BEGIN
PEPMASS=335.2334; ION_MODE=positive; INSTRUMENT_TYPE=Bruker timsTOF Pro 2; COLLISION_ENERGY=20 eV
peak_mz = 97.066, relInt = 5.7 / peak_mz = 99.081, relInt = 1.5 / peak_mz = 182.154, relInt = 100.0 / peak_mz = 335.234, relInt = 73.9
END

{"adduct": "[M+H]+", "neutral_mass": "334.2256", "precursor_ion": "C19H31N2O3+", "fragments": "182.154 C11H20NO+; 97.066 C6H9O+", "formula": "C19H30N2O3", "rdbe": "6", "groups": "methoxy; tertiary amine; aniline nitrogen; benzene ring; piperidine", "smiles": "COc1cc(NC2CCN(CC3CCOCC3)CC2)cc(OC)c1", "name": "N-(3,5-dimethoxyphenyl)-1-[(oxan-4-yl)methyl]piperidin-4-amine"}
